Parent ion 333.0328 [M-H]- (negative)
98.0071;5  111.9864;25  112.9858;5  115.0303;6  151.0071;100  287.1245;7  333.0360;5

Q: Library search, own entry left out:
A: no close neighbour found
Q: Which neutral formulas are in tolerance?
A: C13H11ClN6OS (-0.8 ppm), C18H7FN2O4 (+3.3 ppm), C10H8F6N2O4 (+3.7 ppm); 57 CHNOPSFCl formulas within 5 ppm
Q: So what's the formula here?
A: C13H11ClN6OS
Q: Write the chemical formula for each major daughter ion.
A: 98.0071 C4H4NS-
Q: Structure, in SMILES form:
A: Cc1ncc(CNC(=O)c2ccc(-n3cnnn3)cc2Cl)s1
Q: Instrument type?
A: Orbitrap ID-X
Q: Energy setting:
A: NCE 20%
